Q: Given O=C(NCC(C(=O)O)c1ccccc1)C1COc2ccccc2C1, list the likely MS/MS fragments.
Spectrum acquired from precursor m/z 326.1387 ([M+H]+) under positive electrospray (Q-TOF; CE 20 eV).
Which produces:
[
* 120.0812 -> 45 C8H10N+
* 133.0655 -> 22 C9H9O+
* 148.0762 -> 26 C9H10NO+
* 161.0604 -> 15 C10H9O2+
* 190.0868 -> 25 C11H12NO2+
* 280.1337 -> 100 C18H18NO2+
* 308.1285 -> 76 C19H18NO3+
* 326.1393 -> 10 C19H20NO4+
]
